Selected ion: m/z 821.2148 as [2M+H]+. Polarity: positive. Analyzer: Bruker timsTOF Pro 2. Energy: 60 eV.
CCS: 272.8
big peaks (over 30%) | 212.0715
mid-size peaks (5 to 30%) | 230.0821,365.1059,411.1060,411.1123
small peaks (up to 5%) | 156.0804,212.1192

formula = C22H19ClN2O4
fragments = 365.1059 C21H18ClN2O2+, 156.0804 C11H10N+
smiles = O=C(NC(Cc1ccccc1Cl)C(=O)O)c1cccc(OCc2cccnc2)c1
